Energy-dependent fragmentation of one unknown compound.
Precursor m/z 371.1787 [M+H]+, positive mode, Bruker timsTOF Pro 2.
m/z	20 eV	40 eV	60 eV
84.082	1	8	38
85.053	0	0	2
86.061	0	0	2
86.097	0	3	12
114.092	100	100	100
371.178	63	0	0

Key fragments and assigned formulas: 114.092 C6H12NO+, 86.097 C5H12N+, 84.082 C5H10N+. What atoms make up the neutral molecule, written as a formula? C18H24F2N2O4. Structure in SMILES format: CCN1CCOCC1C(=O)N1CCOC(c2cccc(OC(F)F)c2)C1. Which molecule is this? 2-[3-(difluoromethoxy)phenyl]-4-(4-ethylmorpholine-3-carbonyl)morpholine.
